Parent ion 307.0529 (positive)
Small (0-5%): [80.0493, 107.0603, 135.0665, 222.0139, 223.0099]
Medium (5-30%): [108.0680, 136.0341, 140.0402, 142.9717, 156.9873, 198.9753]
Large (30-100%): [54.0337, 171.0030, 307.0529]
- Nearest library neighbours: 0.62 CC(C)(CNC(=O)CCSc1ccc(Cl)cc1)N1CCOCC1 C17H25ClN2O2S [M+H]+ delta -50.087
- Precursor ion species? [M+H]+
- Possible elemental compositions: C12H11ClN6S (+0.6 ppm), C10H15F4O2PS (-3.4 ppm), C13H13ClF2O4 (-4.6 ppm); 39 CHNOPSFCl formulas within 5 ppm
- Top-ranked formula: C12H11ClN6S
- Assigned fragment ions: 171.0030 C8H8ClS+, 156.9873 C7H6ClS+, 142.9717 C6H4ClS+, 136.0341 C8H8S+
- Notes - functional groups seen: thioether, benzene ring, aryl chloride
- Annotation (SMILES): Clc1ccc(SCCNc2ccc3nnnn3n2)cc1
- Instrument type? Orbitrap ID-X
- Collision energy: NCE 20%
